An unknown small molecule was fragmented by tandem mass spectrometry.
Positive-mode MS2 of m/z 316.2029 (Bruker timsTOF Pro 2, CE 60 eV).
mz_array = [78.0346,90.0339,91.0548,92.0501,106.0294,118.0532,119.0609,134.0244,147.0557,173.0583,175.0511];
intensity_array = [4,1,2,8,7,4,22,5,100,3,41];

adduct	[M+H]+
neutral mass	315.1947
precursor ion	C18H26N3O2+
formula	C18H25N3O2
rdbe	8
name	N-(4,4-dimethylcyclohexyl)-3-(furan-3-yl)-N,1-dimethyl-1H-pyrazole-4-carboxamide
smiles	CN(C(=O)c1cn(C)nc1-c1ccoc1)C1CCC(C)(C)CC1
